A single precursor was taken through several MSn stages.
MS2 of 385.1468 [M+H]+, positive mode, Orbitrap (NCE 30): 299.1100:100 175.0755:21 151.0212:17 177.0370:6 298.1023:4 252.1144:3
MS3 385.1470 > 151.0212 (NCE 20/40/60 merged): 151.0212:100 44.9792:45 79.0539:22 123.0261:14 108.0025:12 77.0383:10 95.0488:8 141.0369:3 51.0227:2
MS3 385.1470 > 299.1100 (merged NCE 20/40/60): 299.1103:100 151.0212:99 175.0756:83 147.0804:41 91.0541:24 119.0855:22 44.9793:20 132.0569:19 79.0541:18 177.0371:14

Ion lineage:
C22H25O4S+ -(C14H18O3)-> C8H7OS+
C22H25O4S+ -(C4H6O2)-> C18H19O2S+
1. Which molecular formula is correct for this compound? C22H24O4S
2. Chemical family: Chalcones and dihydrochalcones
3. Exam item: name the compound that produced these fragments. Elafibranor
4. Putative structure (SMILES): CSc1ccc(C(=O)C=Cc2cc(C)c(OC(C)(C)C(=O)O)c(C)c2)cc1
